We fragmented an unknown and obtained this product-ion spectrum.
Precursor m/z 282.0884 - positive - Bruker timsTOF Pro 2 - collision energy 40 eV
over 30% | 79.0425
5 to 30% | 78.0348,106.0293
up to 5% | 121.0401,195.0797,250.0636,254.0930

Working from [M+H]+: M = 282.0884 - 1.0073 = 281.0811 Da.
Formula: C15H11N3O3, +3.9 ppm, RDBE 12 (one of 33 candidates at 10 ppm).
Fragments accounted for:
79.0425 C5H5N+, loss of C10H7N2O3
78.0348 C5H4N+, loss of C10H8N2O3
Annotated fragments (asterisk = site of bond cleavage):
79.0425 *c1ccncc1
78.0348 *c1ccncc1
Compound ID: methyl 3-[5-(pyridin-4-yl)-1,2,4-oxadiazol-3-yl]benzoate; molecular formula C15H11N3O3; SMILES COC(=O)c1cccc(-c2noc(-c3ccncc3)n2)c1
